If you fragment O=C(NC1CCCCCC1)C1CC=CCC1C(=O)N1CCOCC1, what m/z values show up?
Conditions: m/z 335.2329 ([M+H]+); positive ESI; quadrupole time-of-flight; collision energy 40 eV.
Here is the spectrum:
ABUNDANT (above 30% of base peak) | 81.0700 [C6H9+] 114.0552 [C5H8NO2+] 152.0710 [C8H10NO2+] 222.1131 [C12H16NO3+]
LESS ABUNDANT (5-30%) | 97.1014 [C7H13+] 124.0760 [C7H10NO+] 248.1645 [C15H22NO2+]
